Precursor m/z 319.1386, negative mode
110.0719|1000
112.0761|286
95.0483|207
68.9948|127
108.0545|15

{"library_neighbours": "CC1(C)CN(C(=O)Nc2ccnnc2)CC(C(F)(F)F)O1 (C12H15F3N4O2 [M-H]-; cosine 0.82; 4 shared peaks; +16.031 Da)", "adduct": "[M-H]-", "candidate_formulas": "C13H19F3N4O2 (-0.4 ppm), C18H24O3S (+3.9 ppm), C12H24ClF3N2O2 (-6.1 ppm), C15H28O3S2 (-6.6 ppm), C11H18F6N4 (+7.2 ppm); 34 CHNOPSFCl formulas within 10 ppm", "formula": "C13H19F3N4O2", "fragments": "112.0761 C6H10NO-; 110.0719 C5H8N3-; 95.0483 C6H7O-; 68.9948 CF3-", "smiles": "Cc1cc(NC(=O)N2CCCC(O)(C(F)(F)F)CC2)n(C)n1", "name": "N-(1,3-dimethyl-1H-pyrazol-5-yl)-4-hydroxy-4-(trifluoromethyl)azepane-1-carboxamide", "instrument": "Bruker timsTOF Pro 2", "collision_energy": "40 eV", "ccs": "188.2"}
